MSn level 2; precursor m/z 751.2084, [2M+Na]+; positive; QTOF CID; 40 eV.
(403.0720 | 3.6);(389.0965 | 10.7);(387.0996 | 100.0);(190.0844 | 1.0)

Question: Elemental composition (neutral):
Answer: C17H20N2O5S
Question: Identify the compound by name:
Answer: N-[(3,4-dimethoxyphenyl)methyl]-2-methanesulfonamidobenzamide
Question: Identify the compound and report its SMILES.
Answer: COc1ccc(CNC(=O)c2ccccc2NS(C)(=O)=O)cc1OC
